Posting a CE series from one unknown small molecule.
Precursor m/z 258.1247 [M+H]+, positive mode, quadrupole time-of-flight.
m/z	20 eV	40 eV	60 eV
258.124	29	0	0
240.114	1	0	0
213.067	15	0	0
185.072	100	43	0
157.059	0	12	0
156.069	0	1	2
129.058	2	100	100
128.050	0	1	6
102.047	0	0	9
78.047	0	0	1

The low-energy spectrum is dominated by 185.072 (C11H9N2O+), the high-energy spectrum by 129.058 (C9H7N+).
1. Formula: C14H15N3O2
2. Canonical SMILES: c12ccccc1c(C(=O)NCC(=O)NCC)ccn2
